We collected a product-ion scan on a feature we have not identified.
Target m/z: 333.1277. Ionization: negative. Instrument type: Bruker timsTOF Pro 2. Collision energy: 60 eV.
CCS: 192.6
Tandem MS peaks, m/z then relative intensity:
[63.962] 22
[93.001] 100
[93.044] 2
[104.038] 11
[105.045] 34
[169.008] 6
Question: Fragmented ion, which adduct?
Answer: [M-H]-
Question: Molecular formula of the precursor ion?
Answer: C17H21N2O3S-
Question: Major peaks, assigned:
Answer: 105.045 C6H5N2-, 93.001 C2H5O2S-, 63.962 O2S-
Question: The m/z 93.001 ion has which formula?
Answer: C2H5O2S-
Question: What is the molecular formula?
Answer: C17H22N2O3S
Question: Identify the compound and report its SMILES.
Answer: CCS(=O)(=O)Nc1ccc(NCc2ccc(C)c(OC)c2)cc1
Question: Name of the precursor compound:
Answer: N-(4-{[(3-methoxy-4-methylphenyl)methyl]amino}phenyl)ethane-1-sulfonamide
